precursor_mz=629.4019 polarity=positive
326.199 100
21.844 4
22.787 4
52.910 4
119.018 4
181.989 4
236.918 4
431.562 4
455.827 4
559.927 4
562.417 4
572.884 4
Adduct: [2M+Na]+
Formula: C16H25N5O
Groups: amide; secondary amine; piperidine
Name: N-(cyclopropylmethyl)-2-{[1-(6-methylpyridazin-3-yl)piperidin-3-yl]amino}acetamide
Smiles: Cc1ccc(N2CCCC(NCC(=O)NCC3CC3)C2)nn1
Instrument: Bruker timsTOF Pro 2
Collision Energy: 60 eV
Ccs: 238.3
